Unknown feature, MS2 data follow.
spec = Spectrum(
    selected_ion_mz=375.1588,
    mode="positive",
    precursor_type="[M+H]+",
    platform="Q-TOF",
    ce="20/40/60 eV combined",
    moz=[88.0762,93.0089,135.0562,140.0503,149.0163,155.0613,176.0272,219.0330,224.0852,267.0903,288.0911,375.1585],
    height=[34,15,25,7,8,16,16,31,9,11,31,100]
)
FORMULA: C19H23ClN4O2
SMILES: CC(C)c1nc(C#N)c(NCC(c2ccccc2Cl)N2CCOCC2)o1
NAME: 5-{[2-(2-chlorophenyl)-2-(morpholin-4-yl)ethyl]amino}-2-(propan-2-yl)-1,3-oxazole-4-carbonitrile
